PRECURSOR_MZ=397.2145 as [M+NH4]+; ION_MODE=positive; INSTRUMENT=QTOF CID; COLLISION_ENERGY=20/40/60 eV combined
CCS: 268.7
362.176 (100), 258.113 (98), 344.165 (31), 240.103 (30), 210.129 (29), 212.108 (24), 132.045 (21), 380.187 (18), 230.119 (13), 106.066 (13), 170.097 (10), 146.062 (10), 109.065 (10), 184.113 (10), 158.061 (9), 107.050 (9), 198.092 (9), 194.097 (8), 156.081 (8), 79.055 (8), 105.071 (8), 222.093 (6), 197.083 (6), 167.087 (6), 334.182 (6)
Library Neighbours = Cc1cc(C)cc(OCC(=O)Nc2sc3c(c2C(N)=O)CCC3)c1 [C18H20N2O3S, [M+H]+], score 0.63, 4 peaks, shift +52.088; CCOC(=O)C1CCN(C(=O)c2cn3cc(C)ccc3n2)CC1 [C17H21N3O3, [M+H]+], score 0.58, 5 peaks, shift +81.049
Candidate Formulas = C23H26ClN3 (-2.2 ppm), C23H25NO4 (+6.1 ppm), C15H24F3N5O3 (-6.5 ppm); 62 CHNOPSFCl formulas within 10 ppm
Formula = C23H25NO4
Smiles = O=C(Nc1cccc(COCCc2ccccc2)c1)C1CC2(C1)CC2C(=O)O
Name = 5-({3-[(2-phenylethoxy)methyl]phenyl}carbamoyl)spiro[2.3]hexane-1-carboxylic acid
